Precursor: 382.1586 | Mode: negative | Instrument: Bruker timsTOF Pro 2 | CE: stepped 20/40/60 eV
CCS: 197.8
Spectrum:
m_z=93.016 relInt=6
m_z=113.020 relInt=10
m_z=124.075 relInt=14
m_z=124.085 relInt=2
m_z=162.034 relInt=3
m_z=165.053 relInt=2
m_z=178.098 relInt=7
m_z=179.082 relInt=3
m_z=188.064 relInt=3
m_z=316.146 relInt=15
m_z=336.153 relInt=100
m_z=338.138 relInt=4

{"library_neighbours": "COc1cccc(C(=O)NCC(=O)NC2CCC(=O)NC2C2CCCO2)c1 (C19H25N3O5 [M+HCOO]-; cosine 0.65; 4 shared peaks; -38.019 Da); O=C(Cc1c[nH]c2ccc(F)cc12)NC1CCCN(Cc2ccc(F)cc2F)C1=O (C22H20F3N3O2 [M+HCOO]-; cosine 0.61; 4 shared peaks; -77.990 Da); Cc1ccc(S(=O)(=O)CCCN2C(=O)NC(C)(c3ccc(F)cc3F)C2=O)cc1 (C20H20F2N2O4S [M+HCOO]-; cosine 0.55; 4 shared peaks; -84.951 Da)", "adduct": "[M+HCOO]-", "candidate_formulas": "C17H21F2N3O2 (+0.6 ppm), C11H23N5O7 (+1.9 ppm), C23H19N3 (+7.4 ppm); 36 CHNOPSFCl formulas within 10 ppm", "formula": "C17H21F2N3O2", "fragments": "336.153 C17H20F2N3O2-, 316.146 C17H19FN3O2-, 179.082 C9H11N2O2-, 178.098 C9H12N3O-, 124.075 C7H10NO-, 113.020 C6H3F2-", "neutral_losses": "CH2O2 (formic acid from the adduct) to 336.153", "smiles": "Fc1c(F)cccc1C(C)NC(=O)NCc1nc(C(C)(C)C)co1"}
